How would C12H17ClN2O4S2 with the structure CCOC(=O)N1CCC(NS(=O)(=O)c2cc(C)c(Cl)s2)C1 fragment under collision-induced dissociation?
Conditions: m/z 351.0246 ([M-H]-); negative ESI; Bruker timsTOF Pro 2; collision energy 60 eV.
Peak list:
{"mz": [77.965,80.980,80.983,81.047,82.029,96.004,97.011,108.998,109.000,109.040,109.042,130.973,133.041,147.029,150.038,165.052],
 "intensity": [0.12,0.18,0.05,0.03,0.05,0.20,0.35,0.10,0.07,0.03,0.04,1.00,0.05,0.03,0.06,0.03],
 "annotation": ["NO2S-","C4HS-","","C4H5N2-","C4H4NO-","C5H4S-","C5H5S-","","","C5H5N2O-","","C5H4ClS-","","","",""]}
CCS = 181.4
